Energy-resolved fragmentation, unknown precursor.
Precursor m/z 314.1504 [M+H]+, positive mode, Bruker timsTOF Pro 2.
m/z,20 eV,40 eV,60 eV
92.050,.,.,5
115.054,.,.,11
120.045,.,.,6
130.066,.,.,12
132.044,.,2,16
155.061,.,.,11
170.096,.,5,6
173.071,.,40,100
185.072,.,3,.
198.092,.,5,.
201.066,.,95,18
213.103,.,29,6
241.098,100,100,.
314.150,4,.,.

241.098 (C14H13N2O2+) is most intense at low collision energy but is overtaken by 173.071 (C10H9N2O+) at high collision energy.
Q: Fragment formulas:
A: 241.098 C14H13N2O2+, 213.103 C13H13N2O+, 201.066 C11H9N2O2+, 173.071 C10H9N2O+, 155.061 C10H7N2+
Q: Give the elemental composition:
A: C17H19N3O3
Q: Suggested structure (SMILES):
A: O=C(CCc1nc2ccccc2c(=O)n1C1CC1)N1CC(O)C1
